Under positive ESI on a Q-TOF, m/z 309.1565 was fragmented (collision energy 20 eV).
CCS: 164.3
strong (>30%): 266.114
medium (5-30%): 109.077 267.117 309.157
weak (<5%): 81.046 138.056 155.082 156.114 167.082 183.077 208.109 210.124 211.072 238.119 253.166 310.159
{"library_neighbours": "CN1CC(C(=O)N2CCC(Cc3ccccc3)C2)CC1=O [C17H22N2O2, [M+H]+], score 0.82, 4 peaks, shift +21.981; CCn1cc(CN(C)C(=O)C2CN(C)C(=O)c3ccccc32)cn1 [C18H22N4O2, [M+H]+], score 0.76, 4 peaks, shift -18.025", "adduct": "[M+H]+", "formula": "C14H20N4O4", "precursor_ion": "C14H21N4O4+", "fragments": "266.114 C12H16N3O4+; 238.119 C11H16N3O3+; 109.077 C6H9N2+", "groups": "amide, lactam", "smiles": "c1(CC)noc(COC2CN(C(=O)C3CC(=O)N(C)C3)C2)n1"}
